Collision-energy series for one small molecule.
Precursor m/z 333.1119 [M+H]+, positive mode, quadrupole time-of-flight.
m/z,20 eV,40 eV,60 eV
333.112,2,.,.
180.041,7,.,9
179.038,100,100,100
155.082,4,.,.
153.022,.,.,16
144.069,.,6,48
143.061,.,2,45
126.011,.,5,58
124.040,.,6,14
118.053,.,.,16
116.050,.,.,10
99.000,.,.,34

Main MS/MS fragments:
179.038 C9H8ClN2+; 153.022 C7H6ClN2+; 144.069 C9H8N2+; 143.061 C9H7N2+; 124.040 C6H6NO2+
Provide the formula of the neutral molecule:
C16H17ClN4O2
Library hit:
N-[1-(5-chloro-1H-1,3-benzodiazol-2-yl)ethyl]-N,2,5-trimethyl-1,3-oxazole-4-carboxamide
Assigned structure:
Cc1nc(C(=O)N(C)C(C)c2nc3cc(Cl)ccc3[nH]2)c(C)o1
